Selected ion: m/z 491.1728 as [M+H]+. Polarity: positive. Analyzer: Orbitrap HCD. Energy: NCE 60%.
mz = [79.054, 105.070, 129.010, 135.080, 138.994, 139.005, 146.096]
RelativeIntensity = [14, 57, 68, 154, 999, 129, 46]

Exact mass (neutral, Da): 490.1659. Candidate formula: C28H27ClN2O4. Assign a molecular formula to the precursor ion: C28H28ClN2O4+. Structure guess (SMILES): CCc1ccc(N2C(=O)CC(N(CCc3ccc(OC)cc3)C(=O)c3ccc(Cl)cc3)C2=O)cc1.
